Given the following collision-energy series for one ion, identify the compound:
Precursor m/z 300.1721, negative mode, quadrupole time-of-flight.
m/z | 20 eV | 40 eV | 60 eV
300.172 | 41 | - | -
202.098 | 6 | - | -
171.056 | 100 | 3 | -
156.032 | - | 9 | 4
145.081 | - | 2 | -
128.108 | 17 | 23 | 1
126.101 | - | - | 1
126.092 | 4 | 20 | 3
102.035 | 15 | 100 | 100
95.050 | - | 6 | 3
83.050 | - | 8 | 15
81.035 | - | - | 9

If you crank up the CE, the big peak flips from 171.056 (C10H7N2O-) to 102.035 (C7H4N-).
ADDUCT: [M-H]-
FRAGMENTS: 171.056 C10H7N2O-; 128.108 C7H14NO-; 126.092 C7H12NO-; 102.035 C7H4N-; 83.050 C5H7O-
FORMULA: C17H23N3O2
NAME: 1-[1-(3-cyanophenyl)ethyl]-3-[(2-hydroxycyclopentyl)methyl]-3-methylurea
SMILES: CC(NC(=O)N(C)CC1CCCC1O)c1cccc(C#N)c1
